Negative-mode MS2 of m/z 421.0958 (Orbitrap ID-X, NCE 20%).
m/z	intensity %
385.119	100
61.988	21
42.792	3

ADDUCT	[M+Cl]-
CANDIDATE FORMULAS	C23H18N2O4 (-0.7 ppm), C12H20F2N4O8 (+3.8 ppm), C26H17F3 (-4.8 ppm), C20H25ClF2OS (-4.8 ppm); 75 CHNOPSFCl formulas within 5 ppm
FORMULA	C23H18N2O4
SMILES	CCOc1ccccc1-c1cc(=O)c2ccc(NC(=O)c3ccncc3)cc2o1
